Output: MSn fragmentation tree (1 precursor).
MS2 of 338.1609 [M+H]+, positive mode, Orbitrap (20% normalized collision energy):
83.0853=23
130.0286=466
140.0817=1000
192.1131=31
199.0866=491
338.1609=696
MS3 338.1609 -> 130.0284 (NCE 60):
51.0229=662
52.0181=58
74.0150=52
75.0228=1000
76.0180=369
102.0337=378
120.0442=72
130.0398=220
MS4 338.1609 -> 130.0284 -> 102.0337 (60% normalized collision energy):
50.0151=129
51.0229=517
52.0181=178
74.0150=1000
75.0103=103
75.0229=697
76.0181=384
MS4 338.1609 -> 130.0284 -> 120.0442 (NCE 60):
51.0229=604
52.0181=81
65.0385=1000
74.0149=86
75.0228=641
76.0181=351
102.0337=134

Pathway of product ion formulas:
C18H20N5O2+ -(C10H16N4O)-> C8H4NO+ -(CO)-> C7H4N+
Formula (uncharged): C18H19N5O2. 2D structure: c1cc(OC2CCN(C(=O)c3cccc(C#N)c3)C2)nnc1N(C)C.
